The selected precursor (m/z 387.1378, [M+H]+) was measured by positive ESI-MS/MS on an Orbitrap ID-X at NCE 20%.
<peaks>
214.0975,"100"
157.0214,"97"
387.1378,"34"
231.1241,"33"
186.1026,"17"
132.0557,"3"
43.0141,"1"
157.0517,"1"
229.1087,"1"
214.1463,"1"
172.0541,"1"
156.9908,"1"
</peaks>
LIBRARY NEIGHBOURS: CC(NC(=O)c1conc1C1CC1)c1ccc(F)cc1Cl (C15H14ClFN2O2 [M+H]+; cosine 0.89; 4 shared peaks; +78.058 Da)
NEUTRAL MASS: 386.1310
FORMULA: C20H20ClFN4O
FRAGMENTS: 231.1241 C12H15N4O+; 214.0975 C12H12N3O+; 186.1026 C11H12N3+; 157.0214 C8H7ClF+
SMILES: CC(NC(=O)C1CCN(c2ccc(C#N)cn2)CC1)c1ccc(Cl)c(F)c1
